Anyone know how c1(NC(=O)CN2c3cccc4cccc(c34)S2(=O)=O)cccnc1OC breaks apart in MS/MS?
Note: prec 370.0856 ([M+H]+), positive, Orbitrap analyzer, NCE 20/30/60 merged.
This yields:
127.054	36	C10H7+
135.055	33	C7H7N2O+
137.035	44	C6H5N2O2+
145.065	223
151.050	23	C7H7N2O2+
154.065	293	C11H8N+
155.060	133
165.066	25	C8H9N2O2+
172.022	34	C10H6NS+
173.030	127	C10H7NS+
218.027	999	C11H8NO2S+
370.085	111	C18H16N3O4S+
